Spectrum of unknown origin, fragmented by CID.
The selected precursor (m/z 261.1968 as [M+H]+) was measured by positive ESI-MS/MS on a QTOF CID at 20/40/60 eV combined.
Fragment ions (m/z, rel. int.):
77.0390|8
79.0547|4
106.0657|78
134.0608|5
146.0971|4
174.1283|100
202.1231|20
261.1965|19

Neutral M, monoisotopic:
260.1889
Calculated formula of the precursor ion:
C16H25N2O+
Major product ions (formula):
202.1231 C13H16NO+, 174.1283 C12H16N+, 134.0608 C8H8NO+, 106.0657 C7H8N+, 77.0390 C6H5+
Product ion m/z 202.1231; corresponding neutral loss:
C3H9N
What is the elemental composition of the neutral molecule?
C16H24N2O
Rings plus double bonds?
6
Substructures:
amide, aniline nitrogen, benzene ring
Propose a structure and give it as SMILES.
CC(C)NC(=O)Cc1ccc(NCC2CCC2)cc1
